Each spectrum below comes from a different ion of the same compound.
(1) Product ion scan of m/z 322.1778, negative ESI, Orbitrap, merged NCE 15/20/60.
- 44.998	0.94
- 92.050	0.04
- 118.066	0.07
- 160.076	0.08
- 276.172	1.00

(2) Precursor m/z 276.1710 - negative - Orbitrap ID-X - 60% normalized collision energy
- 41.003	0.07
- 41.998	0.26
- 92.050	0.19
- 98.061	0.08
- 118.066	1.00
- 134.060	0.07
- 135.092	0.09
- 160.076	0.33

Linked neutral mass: 277.1796 from 322.1778 as [M+HCOO]-, 277.1783 from 276.1710 as [M-H]-
formula: C15H23N3O2
fragments: from the [M+HCOO]- precursor, 276.172 C15H22N3O2-; 160.076 C10H10NO-; 118.066 C8H8N-; 92.050 C6H6N-
smiles: c1(NC(C)=O)cccc(C(C)NC(=O)CCCNC)c1
